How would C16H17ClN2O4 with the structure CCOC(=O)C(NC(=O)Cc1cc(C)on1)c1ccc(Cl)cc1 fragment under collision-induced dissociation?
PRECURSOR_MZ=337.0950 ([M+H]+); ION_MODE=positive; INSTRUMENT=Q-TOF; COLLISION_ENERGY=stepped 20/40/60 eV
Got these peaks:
77.0390 14
96.0448 12
113.0157 17
124.0398 2
125.0156 34
140.0265 100
169.0054 5
169.0417 8
197.0367 16
263.0585 58
Ion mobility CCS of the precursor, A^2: 181.6
